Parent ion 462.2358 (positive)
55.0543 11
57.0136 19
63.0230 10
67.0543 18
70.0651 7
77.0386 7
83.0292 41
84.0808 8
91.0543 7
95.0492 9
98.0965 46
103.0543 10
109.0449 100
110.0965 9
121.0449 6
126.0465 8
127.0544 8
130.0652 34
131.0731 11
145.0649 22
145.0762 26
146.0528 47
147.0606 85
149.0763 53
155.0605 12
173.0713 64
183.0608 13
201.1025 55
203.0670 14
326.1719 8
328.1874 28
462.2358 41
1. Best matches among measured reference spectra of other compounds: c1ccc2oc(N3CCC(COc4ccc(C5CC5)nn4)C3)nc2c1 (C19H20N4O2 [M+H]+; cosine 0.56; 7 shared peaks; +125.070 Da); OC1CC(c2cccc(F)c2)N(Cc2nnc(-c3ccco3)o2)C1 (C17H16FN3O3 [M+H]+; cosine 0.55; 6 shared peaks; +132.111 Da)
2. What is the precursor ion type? [M+H]+
3. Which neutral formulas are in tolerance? C15H37ClFN9S2 (-0.1 ppm), C28H29F2N3O (+1.4 ppm), C21H37FN3O3PS (+1.7 ppm), C24H36N3O2PS (+4.2 ppm), C22H32ClN7O2 (-4.5 ppm); 72 CHNOPSFCl formulas within 5 ppm
4. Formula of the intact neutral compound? C28H29F2N3O
5. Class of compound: Benzenoids > Benzene and substituted derivatives > Diphenylmethanes
6. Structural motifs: tertiary amine, benzene ring, piperidine, imidazole, aryl fluoride
7. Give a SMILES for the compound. O=c1[nH]c2ccccc2n1C1CCN(CCCC(c2ccc(F)cc2)c2ccc(F)cc2)CC1
8. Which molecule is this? pimozide
9. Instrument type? Orbitrap ID-X, MSn scans merged into one pseudo-MS2
10. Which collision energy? merged NCE 20/40/45/60
